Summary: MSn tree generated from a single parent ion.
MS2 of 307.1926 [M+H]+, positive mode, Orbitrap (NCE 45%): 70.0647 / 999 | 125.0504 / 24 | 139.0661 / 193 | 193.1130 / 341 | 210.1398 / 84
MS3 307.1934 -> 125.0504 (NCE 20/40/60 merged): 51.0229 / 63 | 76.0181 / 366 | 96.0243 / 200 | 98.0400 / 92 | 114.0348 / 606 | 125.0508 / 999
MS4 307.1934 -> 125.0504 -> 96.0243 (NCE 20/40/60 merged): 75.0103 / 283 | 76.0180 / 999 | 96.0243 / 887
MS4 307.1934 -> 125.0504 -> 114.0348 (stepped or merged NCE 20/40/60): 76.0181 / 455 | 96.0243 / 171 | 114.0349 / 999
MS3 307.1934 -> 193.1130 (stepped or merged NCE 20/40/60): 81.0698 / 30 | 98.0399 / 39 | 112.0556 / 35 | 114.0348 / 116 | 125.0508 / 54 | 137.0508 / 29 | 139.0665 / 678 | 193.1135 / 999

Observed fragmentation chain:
C16H24FN4O+ -(C10H18N2O)-> C6H6FN2+ -(CH3N)-> C5H3FN+
C16H24FN4O+ -(C5H10N2O)-> C11H14FN2+
Formula: C16H23FN4O
Smiles: O=C(NCC1CCCN(c2ccc(F)cn2)C1)C1CCCN1
